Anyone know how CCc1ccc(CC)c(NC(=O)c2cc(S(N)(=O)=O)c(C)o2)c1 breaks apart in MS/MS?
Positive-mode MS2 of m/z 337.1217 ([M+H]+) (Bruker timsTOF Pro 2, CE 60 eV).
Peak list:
strong (>30%): 188.002 [C6H6NO4S+] 170.976 [C6H3O4S+] 123.008 105.071 [C8H9+] 79.018 [C5H3O+]
medium (5-30%): 120.081 [C8H10N+] 119.073 [C8H9N+] 103.055 [C8H7+] 97.029 91.055 [C7H7+] 79.055 77.039 [C6H5+]
Collision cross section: 185.9
